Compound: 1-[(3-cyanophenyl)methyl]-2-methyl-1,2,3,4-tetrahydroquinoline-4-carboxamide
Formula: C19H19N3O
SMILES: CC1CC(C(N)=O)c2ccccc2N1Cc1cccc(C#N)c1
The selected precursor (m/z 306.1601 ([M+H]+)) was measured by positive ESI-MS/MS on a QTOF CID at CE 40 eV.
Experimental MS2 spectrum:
DOMINANT, above 30% of base peak: 146.097 [C10H12N+]
INTERMEDIATE, 5-30%: 116.050 [C8H6N+] 130.065 [C9H8N+] 144.081 [C10H10N+] 145.089 [C10H11N+] 261.139 [C18H17N2+]
MINOR, below 5%: 118.064 [C8H8N+] 158.061 [C10H8NO+] 175.087 [C10H11N2O+] 190.110 [C11H14N2O+]
Collision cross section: 172.9
